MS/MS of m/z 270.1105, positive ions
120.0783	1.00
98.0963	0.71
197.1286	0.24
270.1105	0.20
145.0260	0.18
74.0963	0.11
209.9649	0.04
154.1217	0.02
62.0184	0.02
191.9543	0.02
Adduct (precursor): [M+Na]+
What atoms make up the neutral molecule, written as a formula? C14H17NO3
Determine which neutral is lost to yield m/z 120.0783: C8H6O3
Translate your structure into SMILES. C1CCCN(C(=O)c2ccccc2)C1(C)C(=O)O
Instrument: Orbitrap ID-X
Energy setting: 20% (normalized)
